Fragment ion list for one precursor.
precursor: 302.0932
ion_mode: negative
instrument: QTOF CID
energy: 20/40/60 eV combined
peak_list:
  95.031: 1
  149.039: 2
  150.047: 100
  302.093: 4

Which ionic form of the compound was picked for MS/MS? [M-H]-. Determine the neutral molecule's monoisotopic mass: 303.0995. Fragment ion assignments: 150.047 C7H5FN3-. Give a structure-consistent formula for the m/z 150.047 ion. C7H5FN3-. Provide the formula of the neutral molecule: C13H13F4N3O. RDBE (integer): 7. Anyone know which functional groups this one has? amide; benzene ring; pyrazole; trifluoromethyl; aryl fluoride. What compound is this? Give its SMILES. CC(C)(CC(=O)Nc1n[nH]c2cc(F)ccc12)C(F)(F)F.
